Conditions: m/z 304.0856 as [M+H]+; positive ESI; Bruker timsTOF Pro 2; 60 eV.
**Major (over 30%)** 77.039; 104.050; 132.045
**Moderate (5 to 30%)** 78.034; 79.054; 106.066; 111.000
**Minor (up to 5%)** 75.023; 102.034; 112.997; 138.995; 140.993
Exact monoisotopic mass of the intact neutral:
303.0775
Which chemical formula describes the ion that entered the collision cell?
C15H15ClN3O2+
Give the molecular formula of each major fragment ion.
132.045 C8H6NO+, 111.000 C6H4Cl+, 106.066 C7H8N+, 104.050 C7H6N+, 77.039 C6H5+
Calculated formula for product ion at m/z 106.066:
C7H8N+
Loss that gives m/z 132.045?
C7H9ClN2O
Diagnostic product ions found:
77.039 = phenyl
Based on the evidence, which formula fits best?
C15H14ClN3O2
Unsaturation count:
10
Functional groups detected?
amide; urea; benzene ring; aryl chloride
Deduced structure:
NC(=O)Nc1cccc(CNC(=O)c2ccc(Cl)cc2)c1
Any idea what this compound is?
N-{[3-(carbamoylamino)phenyl]methyl}-4-chlorobenzamide
